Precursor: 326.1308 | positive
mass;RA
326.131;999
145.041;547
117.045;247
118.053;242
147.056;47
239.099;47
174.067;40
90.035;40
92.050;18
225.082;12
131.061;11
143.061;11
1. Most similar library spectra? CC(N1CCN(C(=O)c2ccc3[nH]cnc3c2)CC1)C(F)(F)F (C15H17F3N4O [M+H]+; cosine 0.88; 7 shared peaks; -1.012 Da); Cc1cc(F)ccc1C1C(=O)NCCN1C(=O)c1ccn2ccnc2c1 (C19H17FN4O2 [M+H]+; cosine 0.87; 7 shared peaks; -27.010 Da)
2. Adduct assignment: [M+H]+
3. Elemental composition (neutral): C18H16FN3O2
4. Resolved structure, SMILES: O=C(c1ccc2[nH]cnc2c1)N1CCOC(c2ccc(F)cc2)C1
5. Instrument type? Bruker timsTOF Pro 2
6. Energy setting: 20/40/60 eV combined
7. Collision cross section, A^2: 182.4
